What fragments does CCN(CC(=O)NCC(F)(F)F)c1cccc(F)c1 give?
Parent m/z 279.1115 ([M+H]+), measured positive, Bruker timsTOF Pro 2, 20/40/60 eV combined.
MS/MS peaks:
152.0876:100 124.0563:53 279.1125:16 96.0374:7 97.0453:6 95.0296:6 77.0392:2
Collision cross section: 157.1
